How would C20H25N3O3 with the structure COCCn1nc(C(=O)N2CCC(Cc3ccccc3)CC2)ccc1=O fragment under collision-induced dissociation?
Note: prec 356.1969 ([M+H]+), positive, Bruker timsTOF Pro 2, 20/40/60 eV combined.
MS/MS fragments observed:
91.055	89
105.070	3
115.055	4
117.071	24
123.056	6
129.071	4
131.086	8
151.051	20
157.102	3
174.129	2
181.062	14
202.124	6
324.171	100
356.198	89
Collision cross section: 194.7
